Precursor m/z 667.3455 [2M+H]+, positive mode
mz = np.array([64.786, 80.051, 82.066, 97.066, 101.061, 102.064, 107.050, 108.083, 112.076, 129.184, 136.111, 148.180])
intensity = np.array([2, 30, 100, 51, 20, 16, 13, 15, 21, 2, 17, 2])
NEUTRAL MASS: 333.1689
FORMULA: C17H23N3O4
FRAGMENTS: 107.050 C7H7O+; 101.061 C5H9O2+; 97.066 C6H9O+
SMILES: CC(Oc1ccc(CO)cc1)c1cn(CC2(O)CCCOC2)nn1
INSTRUMENT: Bruker timsTOF Pro 2
COLLISION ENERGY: 60 eV
CCS: 248.3
